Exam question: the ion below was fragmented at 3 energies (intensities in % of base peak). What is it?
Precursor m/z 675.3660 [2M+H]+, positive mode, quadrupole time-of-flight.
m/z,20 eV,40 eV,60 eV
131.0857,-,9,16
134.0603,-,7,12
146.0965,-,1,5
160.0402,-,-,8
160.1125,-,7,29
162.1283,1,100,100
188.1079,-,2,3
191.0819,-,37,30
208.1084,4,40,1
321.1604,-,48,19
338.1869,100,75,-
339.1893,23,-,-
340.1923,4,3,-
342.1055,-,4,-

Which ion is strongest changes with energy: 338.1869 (C20H24N3O2+) at the low end, 162.1283 (C11H16N+) at the high end.
fragments	338.1869 C20H24N3O2+, 321.1604 C20H21N2O2+, 208.1084 C10H14N3O2+, 191.0819 C10H11N2O2+, 162.1283 C11H16N+, 160.1125 C11H14N+, 134.0603 C8H8NO+, 131.0857 C10H11+
formula	C20H23N3O2
smiles	CN(CC1(c2ccccc2)CC1)C(=O)NCc1cccc(C(N)=O)c1
